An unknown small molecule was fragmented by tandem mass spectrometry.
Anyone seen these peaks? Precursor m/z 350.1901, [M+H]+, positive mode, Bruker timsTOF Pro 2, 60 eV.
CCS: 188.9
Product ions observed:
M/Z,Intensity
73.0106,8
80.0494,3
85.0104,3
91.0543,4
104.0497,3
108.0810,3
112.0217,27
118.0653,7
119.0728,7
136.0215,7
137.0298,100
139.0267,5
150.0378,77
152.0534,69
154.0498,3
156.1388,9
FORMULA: C18H27N3O2S
SMILES: Cc1cnc(C(NC(=O)N2CCC(C3CCCO3)CC2)C2CC2)s1
